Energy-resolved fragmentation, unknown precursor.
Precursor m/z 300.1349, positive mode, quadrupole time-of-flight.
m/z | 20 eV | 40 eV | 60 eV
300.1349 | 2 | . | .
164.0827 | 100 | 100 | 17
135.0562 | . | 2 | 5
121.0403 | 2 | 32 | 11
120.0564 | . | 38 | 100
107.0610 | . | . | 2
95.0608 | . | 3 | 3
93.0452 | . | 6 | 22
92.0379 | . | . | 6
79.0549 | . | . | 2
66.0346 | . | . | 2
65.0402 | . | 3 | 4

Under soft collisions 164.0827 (C8H10N3O+) leads; under hard collisions 120.0564 (C6H6N3+) leads.
ADDUCT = [M+H]+
FORMULA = C16H17N3O3
SMILES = COc1ccc2c(c1)OCCN(C(=O)c1ccc(C)nn1)C2
